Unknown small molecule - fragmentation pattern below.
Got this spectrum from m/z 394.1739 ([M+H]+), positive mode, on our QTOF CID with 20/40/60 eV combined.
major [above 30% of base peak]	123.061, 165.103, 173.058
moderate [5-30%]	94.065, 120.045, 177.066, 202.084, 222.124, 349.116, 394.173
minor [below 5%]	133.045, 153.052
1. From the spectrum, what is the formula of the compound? C20H22F3N3O2
2. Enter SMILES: C(F)(F)(F)C(NCC(=O)Nc1cccc(C(=O)NCC)c1)c1ccc(C)cc1
